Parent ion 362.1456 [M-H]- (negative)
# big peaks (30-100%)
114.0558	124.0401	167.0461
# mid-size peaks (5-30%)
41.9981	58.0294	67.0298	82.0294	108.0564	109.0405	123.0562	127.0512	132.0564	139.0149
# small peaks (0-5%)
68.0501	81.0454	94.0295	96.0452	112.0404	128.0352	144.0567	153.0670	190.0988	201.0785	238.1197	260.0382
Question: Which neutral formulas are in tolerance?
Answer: C11H22ClN9O3 (-1.5 ppm), C15H24F2N3O3P (+1.5 ppm), C16H21N5O5 (-3.8 ppm), C18H23FN3O2P (+4.6 ppm); 34 CHNOPSFCl formulas within 5 ppm
Question: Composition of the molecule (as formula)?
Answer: C16H21N5O5
Question: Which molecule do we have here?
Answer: Pglu-his-pro
Question: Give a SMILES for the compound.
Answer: O=C1CCC(C(=O)NC(Cc2cnc[nH]2)C(=O)N2CCCC2C(=O)O)N1
Question: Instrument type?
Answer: Orbitrap ID-X
Question: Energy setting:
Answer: NCE 60%
